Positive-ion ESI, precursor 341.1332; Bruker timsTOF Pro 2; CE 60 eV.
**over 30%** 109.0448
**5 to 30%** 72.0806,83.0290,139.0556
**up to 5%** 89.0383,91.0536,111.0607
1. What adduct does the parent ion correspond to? [M+H]+
2. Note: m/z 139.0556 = C8H8FO+
3. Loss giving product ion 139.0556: C8H14N2O2S
4. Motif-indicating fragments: 109.0448 = fluorobenzyl
5. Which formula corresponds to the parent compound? C16H21FN2O3S
6. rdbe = 7
7. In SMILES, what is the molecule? COc1ccc(F)cc1CSCC(=O)NCC(=O)N1CCCC1
8. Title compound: 2-{[(5-fluoro-2-methoxyphenyl)methyl]sulfanyl}-N-[2-oxo-2-(pyrrolidin-1-yl)ethyl]acetamide
